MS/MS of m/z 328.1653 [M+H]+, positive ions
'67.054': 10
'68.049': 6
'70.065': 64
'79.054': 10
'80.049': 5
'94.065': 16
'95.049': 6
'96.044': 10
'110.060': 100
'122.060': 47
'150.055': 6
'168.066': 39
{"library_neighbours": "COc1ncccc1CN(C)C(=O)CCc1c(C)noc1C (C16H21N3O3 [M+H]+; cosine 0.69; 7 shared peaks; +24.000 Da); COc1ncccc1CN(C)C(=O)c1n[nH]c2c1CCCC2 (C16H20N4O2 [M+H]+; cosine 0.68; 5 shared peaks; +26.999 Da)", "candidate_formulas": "C18H21N3O3 (-0.8 ppm), C10H23ClFN7O2 (-1.7 ppm), C11H21N9OS (-2.9 ppm); 18 CHNOPSFCl formulas within 5 ppm", "formula": "C18H21N3O3", "precursor_ion": "C18H22N3O3+", "groups": "amide; pyridine; pyrrolidine", "smiles": "Cc1ccc(OC2CCN(C(=O)c3noc4c3CCCC4)C2)nc1", "instrument": "Orbitrap ID-X", "collision_energy": "60% (normalized)"}
